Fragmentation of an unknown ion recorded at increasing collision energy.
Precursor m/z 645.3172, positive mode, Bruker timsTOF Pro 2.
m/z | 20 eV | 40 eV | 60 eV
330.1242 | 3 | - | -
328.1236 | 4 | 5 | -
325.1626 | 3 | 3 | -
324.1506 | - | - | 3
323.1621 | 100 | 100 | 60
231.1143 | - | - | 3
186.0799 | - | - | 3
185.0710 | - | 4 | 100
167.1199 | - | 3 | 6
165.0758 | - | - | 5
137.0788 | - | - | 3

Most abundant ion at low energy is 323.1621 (C17H19N6O+); at high energy it is 185.0710 (C11H9N2O+).
ADDUCT	[2M+H]+
FORMULA	C17H18N6O
SMILES	Cc1nn(-c2ccccc2)cc1C(=O)N1CCn2c(C)nnc2C1
